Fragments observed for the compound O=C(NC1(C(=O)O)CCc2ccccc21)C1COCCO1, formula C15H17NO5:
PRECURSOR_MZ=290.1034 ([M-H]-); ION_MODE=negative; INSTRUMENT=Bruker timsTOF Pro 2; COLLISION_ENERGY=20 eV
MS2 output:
[184.077 ... 6% | 202.087 ... 100% | 246.114 ... 23%]
